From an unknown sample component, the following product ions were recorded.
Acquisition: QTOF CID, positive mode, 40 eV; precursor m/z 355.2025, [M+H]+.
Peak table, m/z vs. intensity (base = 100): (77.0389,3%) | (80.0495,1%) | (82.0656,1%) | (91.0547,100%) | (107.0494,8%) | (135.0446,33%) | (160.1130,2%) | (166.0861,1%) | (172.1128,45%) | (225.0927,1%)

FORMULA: C21H26N2O3
SMILES: COc1cccc(C(=O)N(C)CC2(O)CCN(Cc3ccccc3)C2)c1
